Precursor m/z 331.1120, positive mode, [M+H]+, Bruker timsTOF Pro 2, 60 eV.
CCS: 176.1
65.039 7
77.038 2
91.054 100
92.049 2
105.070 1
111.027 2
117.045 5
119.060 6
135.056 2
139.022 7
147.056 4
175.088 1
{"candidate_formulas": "C17H18N2O3S (+2.8 ppm), C8H23N6O2PS2 (-4.3 ppm), C14H22ClF3OS (+4.6 ppm), C18H11FN6 (+5.5 ppm), C10H21ClFN4O3P (+7.1 ppm); 74 CHNOPSFCl formulas within 10 ppm", "formula": "C17H18N2O3S", "fragments": "147.056 C8H7N2O+, 139.022 C7H7OS+, 119.060 C7H7N2+, 117.045 C7H5N2+, 91.054 C7H7+", "groups": "sulfone; nitrile; benzene ring; pyridine", "name": "4-methyl-1-[3-(4-methylbenzenesulfonyl)propyl]-2-oxo-1,2-dihydropyridine-3-carbonitrile", "smiles": "Cc1ccc(S(=O)(=O)CCCn2ccc(C)c(C#N)c2=O)cc1"}
